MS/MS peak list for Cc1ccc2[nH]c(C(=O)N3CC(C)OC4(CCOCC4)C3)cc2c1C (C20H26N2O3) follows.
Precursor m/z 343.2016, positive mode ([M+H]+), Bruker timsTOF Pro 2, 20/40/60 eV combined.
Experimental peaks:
86.060 4 C4H8NO+
97.065 5 C6H9O+
117.070 41
144.081 25 C10H10N+
146.096 5 C10H12N+
154.123 6 C9H16NO+
172.076 100 C11H10NO+
172.134 4 C9H18NO2+
198.113 4 C10H16NO3+
242.154 3
325.192 5 C20H25N2O2+
343.202 53 C20H27N2O3+
